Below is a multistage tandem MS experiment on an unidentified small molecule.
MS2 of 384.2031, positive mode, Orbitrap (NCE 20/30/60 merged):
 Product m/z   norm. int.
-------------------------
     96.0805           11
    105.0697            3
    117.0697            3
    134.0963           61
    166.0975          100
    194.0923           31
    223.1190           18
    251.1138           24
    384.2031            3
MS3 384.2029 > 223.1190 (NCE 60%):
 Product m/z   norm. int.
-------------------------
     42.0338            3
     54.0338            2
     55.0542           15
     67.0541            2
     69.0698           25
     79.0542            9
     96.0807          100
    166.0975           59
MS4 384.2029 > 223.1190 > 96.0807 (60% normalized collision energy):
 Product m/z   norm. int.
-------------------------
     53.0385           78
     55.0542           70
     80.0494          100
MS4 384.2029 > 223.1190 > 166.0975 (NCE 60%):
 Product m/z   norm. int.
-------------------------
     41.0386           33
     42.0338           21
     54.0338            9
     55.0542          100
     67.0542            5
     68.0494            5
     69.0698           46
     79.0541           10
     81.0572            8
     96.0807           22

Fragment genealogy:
C20H26N5O3+ -(C10H11NO)-> C10H15N4O2+ -(C2H3NO)-> C8H12N3O+
ADDUCT: [M+H]+
FORMULA: C20H25N5O3
SMILES: C1Cc2ccccc2CN1C(=O)CNC(=O)Cn1nc2n(c1=O)CCCCC2
